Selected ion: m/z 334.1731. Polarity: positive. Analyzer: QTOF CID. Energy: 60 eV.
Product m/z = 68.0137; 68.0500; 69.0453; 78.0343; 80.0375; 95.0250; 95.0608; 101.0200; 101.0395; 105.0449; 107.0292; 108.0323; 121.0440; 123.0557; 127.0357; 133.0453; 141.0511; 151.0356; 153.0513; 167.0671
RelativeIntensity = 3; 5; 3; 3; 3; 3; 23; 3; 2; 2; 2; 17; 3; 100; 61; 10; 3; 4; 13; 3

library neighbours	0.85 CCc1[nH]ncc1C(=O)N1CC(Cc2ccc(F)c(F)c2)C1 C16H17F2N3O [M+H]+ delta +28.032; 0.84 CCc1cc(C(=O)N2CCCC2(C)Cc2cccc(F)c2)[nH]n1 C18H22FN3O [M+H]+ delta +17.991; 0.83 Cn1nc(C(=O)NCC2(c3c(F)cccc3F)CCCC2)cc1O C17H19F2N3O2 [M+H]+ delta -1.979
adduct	[M+H]+
neutral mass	333.1653
candidate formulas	C18H21F2N3O (+1.7 ppm), C18H24FN3S (-5.0 ppm), C12H24ClN7O2 (-6.5 ppm); 33 CHNOPSFCl formulas within 10 ppm
formula	C18H21F2N3O
fragments	127.0357 C7H5F2+, 123.0557 C6H7N2O+, 95.0608 C5H7N2+
smiles	Fc1cc(F)cc(CC2CCN(C(=O)c3cn[nH]c3CC)CC2)c1
